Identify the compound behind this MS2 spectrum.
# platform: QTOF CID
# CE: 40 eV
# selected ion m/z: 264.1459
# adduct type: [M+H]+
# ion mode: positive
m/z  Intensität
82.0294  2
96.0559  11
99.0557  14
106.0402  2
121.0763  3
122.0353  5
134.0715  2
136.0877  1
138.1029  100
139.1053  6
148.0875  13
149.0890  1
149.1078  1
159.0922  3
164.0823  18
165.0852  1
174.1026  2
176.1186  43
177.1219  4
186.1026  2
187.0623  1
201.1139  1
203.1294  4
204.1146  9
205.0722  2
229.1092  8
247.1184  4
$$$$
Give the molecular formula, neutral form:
C12H17N5O2
Which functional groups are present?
amide, urea, pyrazole
Molecular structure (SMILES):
NC(=O)NC1(C(=O)Nc2cc3n(n2)CCCC3)CC1
Which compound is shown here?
1-(carbamoylamino)-N-{4H,5H,6H,7H-pyrazolo[1,5-a]pyridin-2-yl}cyclopropane-1-carboxamide
